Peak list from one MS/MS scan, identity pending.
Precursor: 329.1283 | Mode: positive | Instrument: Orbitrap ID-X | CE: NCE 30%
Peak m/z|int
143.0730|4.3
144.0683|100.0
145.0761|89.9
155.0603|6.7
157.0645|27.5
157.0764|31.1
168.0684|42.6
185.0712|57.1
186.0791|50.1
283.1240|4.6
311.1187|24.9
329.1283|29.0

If [M+H]+ is correct, the neutral compound is 329.1283 - 1.0073 = 328.1210 Da.
My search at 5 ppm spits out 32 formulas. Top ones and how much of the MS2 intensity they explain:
C21H16N2O2 -0.5 ppm, 100%
C11H14F2N8O2 +0.7 ppm, 100%
C18H17FN2O3 -4.0 ppm, 100%
Fragment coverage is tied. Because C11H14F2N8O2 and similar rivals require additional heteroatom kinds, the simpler C21H16N2O2 is chosen (-0.5 ppm; RDBE 15).
Top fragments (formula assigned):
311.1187 C21H15N2O+, loss of water (H2O)
186.0791 C11H10N2O+, loss of C10H7O
185.0712 C11H9N2O+, loss of C10H8O
168.0684 C11H8N2+, loss of C10H9O2
157.0764 C10H9N2+, loss of C11H8O2
157.0645 C11H9O+, loss of C10H8N2O
155.0603 C10H7N2+, loss of C11H10O2
145.0761 C9H9N2+, loss of C12H8O2
144.0683 C9H8N2+, loss of C12H9O2
We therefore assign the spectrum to O=C(COc1cccc2ccccc12)Nc1cccc2cccnc12, a compound of formula C21H16N2O2.
